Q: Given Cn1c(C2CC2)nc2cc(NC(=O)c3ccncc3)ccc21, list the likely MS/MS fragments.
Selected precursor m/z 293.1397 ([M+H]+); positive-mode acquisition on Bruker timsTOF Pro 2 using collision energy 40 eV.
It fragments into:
106.029:16[C6H4NO+] 146.072:12[C8H8N3+] 148.063:11 172.087:64[C10H10N3+] 174.079:8 186.103:12[C11H12N3+] 187.111:100 189.103:32 214.098:8[C12H12N3O+] 265.145:13[C16H17N4+] 278.117:10[C16H14N4O+] 293.140:99[C17H17N4O+]
